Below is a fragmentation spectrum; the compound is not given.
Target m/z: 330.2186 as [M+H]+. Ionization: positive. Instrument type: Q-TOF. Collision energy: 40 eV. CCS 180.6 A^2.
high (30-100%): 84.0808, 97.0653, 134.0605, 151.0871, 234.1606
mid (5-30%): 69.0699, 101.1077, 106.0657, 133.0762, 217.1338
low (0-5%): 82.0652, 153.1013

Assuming [M+H]+, subtracting the adduct gives 330.2186 - 1.0073 = 329.2113 Da for the neutral.
Entry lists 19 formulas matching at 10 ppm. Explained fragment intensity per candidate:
C12H27N9S +0.9 ppm, 54%
C19H27N3O2 +3.0 ppm, 100%
C14H28ClN7 +5.6 ppm, 88%
C12H24FN9O +7.7 ppm, 100%
C14H25F2N7 -8.0 ppm, 54%
Candidate C19H27N3O2 preferred (+3.0 ppm, RDBE 8); candidates such as C12H24FN9O achieve the same coverage only with more heteroatom kinds.
Working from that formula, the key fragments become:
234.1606 C13H20N3O+, loss of C6H8O
217.1338 C13H17N2O+, loss of C6H11NO
151.0871 C8H11N2O+, loss of C11H17NO
134.0605 C8H8NO+, loss of C11H20N2O
133.0762 C8H9N2+, loss of C11H19NO2
106.0657 C7H8N+, loss of C12H20N2O2
101.1077 C5H13N2+, loss of C14H15NO2
97.0653 C6H9O+, loss of C13H19N3O
84.0808 C5H10N+, loss of C14H18N2O2; tetrahydropyridinium (piperidine type)
Proposed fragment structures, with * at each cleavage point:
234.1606 *N1CCC(NC(=O)Cc2cncc(C)c2)CC1
217.1338 *CCC(CC*)NC(=O)Cc1cncc(C)c1
151.0871 *NC(=O)Cc1cncc(C)c1
134.0605 *C(=O)Cc1cncc(C)c1
Annotated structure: rac-N-{1-[(1R,2R)-2-ethylcyclopropanecarbonyl]piperidin-4-yl}-2-(5-methylpyridin-3-yl)acetamide (C19H27N3O2), O=C(Cc1cncc(C)c1)NC1CCN(C(=O)C2CC2CC)CC1
